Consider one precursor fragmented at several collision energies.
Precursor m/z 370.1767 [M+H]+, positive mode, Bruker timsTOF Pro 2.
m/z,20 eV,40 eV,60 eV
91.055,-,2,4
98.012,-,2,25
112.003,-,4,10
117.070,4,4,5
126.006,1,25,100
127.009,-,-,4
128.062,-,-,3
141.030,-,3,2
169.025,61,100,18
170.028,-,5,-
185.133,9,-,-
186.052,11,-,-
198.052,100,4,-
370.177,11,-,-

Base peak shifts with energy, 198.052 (C7H8N3O4+) first, then 126.006 (C4H2N2O3+) at the top of the ramp.
- Top-ranked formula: C20H23N3O4
- Known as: 5-methoxy-6-{1-phenyl-2-azaspiro[3.5]nonane-2-carbonyl}-1,2,3,4-tetrahydropyrimidine-2,4-dione
- SMILES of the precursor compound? COc1c(C(=O)N2CC3(CCCCC3)C2c2ccccc2)[nH]c(=O)[nH]c1=O
